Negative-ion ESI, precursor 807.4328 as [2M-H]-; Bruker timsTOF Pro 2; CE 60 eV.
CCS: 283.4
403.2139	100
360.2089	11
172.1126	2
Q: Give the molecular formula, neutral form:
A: C24H28N4O2
Q: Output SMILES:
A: CC(NC(=O)c1cc2cc(C(C)(C)C)ccc2[nH]1)c1cccc(N2CCNC2=O)c1
Q: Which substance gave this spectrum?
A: 5-tert-butyl-N-{1-[3-(2-oxoimidazolidin-1-yl)phenyl]ethyl}-1H-indole-2-carboxamide
